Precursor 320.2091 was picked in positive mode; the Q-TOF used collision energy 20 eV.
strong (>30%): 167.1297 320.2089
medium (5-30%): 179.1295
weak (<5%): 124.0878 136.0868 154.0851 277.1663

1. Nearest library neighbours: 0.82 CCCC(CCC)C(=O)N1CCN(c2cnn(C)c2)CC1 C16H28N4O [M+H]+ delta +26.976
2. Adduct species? [M+H]+
3. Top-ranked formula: C16H25N5O2
4. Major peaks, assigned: 179.1295 C9H15N4+, 167.1297 C8H15N4+, 124.0878 C6H10N3+
5. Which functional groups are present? amide; secondary amine; pyrrolidine
6. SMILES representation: C1CC2CNCC2(C(=O)N(C)Cc2nnc(C3CC3)n2C)CO1
